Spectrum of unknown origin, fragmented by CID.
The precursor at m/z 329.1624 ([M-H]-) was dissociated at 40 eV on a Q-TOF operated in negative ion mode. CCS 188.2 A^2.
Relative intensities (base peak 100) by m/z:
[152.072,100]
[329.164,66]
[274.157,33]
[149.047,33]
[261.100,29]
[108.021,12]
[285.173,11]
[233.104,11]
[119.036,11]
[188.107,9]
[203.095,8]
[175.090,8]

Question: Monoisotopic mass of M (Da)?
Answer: 330.1692
Question: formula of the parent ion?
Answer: C17H21N4O3-
Question: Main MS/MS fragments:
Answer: 285.173 C16H21N4O-; 261.100 C12H13N4O3-; 233.104 C11H13N4O2-; 203.095 C10H11N4O-; 152.072 C8H10NO2-; 149.047 C6H5N4O-; 108.021 C4H2N3O-
Question: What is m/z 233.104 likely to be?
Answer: C11H13N4O2-
Question: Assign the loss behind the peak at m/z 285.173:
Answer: CO2
Question: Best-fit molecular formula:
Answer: C17H22N4O3
Question: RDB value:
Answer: 9
Question: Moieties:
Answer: amide; pyrazole
Question: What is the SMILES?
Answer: n1(C(C)C2CC2)nccc1NC(=O)c1coc(C2CCOCC2)n1
